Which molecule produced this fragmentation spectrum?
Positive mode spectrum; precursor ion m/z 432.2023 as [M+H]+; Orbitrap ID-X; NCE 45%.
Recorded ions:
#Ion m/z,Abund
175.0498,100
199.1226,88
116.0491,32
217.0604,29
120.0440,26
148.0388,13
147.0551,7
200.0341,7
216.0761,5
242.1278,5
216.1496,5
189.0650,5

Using [M+H]+, the arithmetic 432.2023 - 1.0073 gives 431.1950 Da for M.
Within 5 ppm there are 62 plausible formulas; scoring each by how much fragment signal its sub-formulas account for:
C20H29F3N3O2P +0.2 ppm, 98%
C24H25N5O3 -1.7 ppm, 100%
C15H27FN9O3P -1.9 ppm, 100%
Coverage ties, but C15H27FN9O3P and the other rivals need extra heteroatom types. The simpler C24H25N5O3 is right (-1.7 ppm; RDBE 15).
My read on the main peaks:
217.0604 C11H9N2O3+, loss of C13H17N3
199.1226 C13H15N2+, loss of C11H11N3O3
175.0498 C9H7N2O2+, loss of C15H19N3O
148.0388 C8H6NO2+, loss of C16H20N4O
147.0551 C8H7N2O+, loss of C16H19N3O2
120.0440 C7H6NO+, loss of C17H20N4O2
116.0491 C8H6N+, loss of C16H20N4O3
Fragments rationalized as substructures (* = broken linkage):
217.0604 *C(=O)CC1NC(=O)c2ccccc2NC1=O
199.1226 *C1CCN(Cc2ccc(C#N)cc2)CC1
175.0498 *C1NC(=O)c2ccccc2NC1=O
148.0388 *C(=O)Nc1ccccc1C(*)=O
The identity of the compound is c1cc(C#N)ccc1CN1CCC(NC(=O)CC2NC(=O)c3ccccc3NC2=O)CC1, formula C24H25N5O3.
